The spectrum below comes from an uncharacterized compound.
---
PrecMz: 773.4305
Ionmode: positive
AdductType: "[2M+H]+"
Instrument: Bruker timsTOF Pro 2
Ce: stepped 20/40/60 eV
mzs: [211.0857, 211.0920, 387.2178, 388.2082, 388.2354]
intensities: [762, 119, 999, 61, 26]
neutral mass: 386.2107
precursor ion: C48H53N8O2+
fragments: 387.2178 C24H27N4O+; 211.0857 C13H11N2O+
formula: C24H26N4O
rdbe: 14
groups: amide, tertiary amine, nitrile, benzene ring, indole, piperazine
smiles: N#CCCCn1cc(C(=O)N2CCN(Cc3ccccc3)CC2)c2ccccc21
